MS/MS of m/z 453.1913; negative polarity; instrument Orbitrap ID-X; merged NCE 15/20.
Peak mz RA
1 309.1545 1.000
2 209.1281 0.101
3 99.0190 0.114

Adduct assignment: [M+Cl]-
So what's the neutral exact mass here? 418.2216
Assigned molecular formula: C21H30N4O5
Precursor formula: C21H30ClN4O5-
Which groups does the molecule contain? amide; carbamate; benzene ring; pyrrolidine
Name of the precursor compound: Z-Pro-leu-gly-NH2
Which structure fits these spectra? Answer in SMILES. CC(C)CC(NC(=O)C1CCCN1C(=O)OCc1ccccc1)C(=O)NCC(N)=O
